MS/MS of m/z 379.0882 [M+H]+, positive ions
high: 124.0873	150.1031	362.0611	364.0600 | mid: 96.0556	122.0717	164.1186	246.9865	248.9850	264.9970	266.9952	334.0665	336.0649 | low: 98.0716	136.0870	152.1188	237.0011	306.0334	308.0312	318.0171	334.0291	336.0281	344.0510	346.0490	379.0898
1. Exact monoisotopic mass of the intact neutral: 378.0804
2. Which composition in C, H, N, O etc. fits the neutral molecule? C15H19BrN6O
3. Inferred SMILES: O=C(N)c1ncc(Br)cc1N1CCCC(c2nncn2CC)C1
4. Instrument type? Bruker timsTOF Pro 2
5. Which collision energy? 40 eV
6. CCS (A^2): 177.9
